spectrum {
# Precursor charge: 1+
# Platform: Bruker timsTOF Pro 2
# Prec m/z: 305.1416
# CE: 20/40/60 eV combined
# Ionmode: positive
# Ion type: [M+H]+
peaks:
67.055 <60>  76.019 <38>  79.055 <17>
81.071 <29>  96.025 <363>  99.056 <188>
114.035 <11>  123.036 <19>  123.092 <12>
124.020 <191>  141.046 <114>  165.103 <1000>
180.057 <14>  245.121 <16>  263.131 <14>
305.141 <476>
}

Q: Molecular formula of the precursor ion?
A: C15H18FN4O2+
Q: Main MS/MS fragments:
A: 165.103 C9H13N2O+; 141.046 C6H6FN2O+; 124.020 C6H3FNO+; 99.056 C4H7N2O+; 96.025 C5H3FN+; 67.055 C5H7+
Q: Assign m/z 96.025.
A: C5H3FN+
Q: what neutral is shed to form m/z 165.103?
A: C6H5FN2O
Q: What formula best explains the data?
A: C15H17FN4O2
Q: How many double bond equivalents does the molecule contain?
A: 9
Q: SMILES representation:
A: Cc1nnc(CC2CCC(NC(=O)c3ncccc3F)C2)o1
